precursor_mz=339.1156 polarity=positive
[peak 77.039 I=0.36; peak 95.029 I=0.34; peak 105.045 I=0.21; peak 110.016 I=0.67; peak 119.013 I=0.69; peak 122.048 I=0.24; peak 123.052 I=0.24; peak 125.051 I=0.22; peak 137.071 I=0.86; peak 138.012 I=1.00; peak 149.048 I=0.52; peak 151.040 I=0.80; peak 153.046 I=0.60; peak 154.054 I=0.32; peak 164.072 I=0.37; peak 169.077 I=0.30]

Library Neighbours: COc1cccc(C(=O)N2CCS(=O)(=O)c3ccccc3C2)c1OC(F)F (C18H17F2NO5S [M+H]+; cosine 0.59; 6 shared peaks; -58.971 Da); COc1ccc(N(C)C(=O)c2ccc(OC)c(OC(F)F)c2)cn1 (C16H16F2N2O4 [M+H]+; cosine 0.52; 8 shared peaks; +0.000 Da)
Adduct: [M+H]+
Neutral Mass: 338.1078
Formula: C16H16F2N2O4
Fragments: 137.071 C7H9N2O+, 122.048 C6H6N2O+, 119.013 C7H3O2+, 105.045 C6H5N2+, 77.039 C6H5+
Groups: amide; methoxy; benzene ring; pyridine
Smiles: n1cc(N(C)C(=O)c2cccc(OC)c2OC(F)F)ccc1OC
Instrument: Bruker timsTOF Pro 2
Collision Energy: 60 eV
Ccs: 174.6
